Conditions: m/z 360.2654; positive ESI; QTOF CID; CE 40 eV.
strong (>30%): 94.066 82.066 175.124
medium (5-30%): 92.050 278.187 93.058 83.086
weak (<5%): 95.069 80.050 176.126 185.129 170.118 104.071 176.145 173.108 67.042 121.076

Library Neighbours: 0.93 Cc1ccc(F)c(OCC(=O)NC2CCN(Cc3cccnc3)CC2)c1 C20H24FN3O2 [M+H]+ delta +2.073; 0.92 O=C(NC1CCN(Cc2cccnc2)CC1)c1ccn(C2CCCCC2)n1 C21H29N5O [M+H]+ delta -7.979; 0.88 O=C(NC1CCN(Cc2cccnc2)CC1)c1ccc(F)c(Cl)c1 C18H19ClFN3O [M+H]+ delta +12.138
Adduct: [M+H]+
Neutral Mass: 359.2573
Formula: C21H33N3O2
Groups: amide; tertiary amine; pyridine; piperidine
Smiles: CCC(OC1CCCCC1)C(=O)NC1CCN(Cc2cccnc2)CC1
